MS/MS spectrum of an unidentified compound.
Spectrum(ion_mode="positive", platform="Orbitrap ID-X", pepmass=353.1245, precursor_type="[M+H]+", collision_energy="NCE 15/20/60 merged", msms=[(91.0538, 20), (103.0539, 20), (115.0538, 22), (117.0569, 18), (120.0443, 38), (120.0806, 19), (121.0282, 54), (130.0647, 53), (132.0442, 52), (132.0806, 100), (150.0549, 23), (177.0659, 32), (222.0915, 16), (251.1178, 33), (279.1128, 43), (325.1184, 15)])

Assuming [M+H]+, what neutral mass results? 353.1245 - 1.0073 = 352.1172 Da.
The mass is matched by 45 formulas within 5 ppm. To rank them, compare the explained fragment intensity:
C18H16N4O4 +0.2 ppm, 100%
C13H19F3N4O2S -2.4 ppm, 100%
C13H17ClN8O2 +2.6 ppm, 100%
Fragment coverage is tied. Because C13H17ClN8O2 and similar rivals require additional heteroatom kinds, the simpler C18H16N4O4 is chosen (+0.2 ppm; RDBE 13).
Given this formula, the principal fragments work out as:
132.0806 C9H10N+, loss of C9H7N3O4
130.0647 C9H8N+, loss of C9H9N3O4
120.0806 C8H10N+, loss of C10H7N3O4; phenylalanine immonium
117.0569 C8H7N+, loss of C10H10N3O4
115.0538 C9H7+, loss of C9H10N4O4
103.0539 C8H7+, loss of C10H10N4O4
91.0538 C7H7+, loss of C11H10N4O4; benzyl/tropylium
Annotation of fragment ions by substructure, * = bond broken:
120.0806 *NC(*)Cc1ccccc1
117.0569 *NC(*)Cc1ccccc1
103.0539 *C(*)Cc1ccccc1
91.0538 *Cc1ccccc1
The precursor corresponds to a C18H16N4O4 species with structure O=C(Cn1nnc2ccccc2c1=O)NC(Cc1ccccc1)C(=O)O.
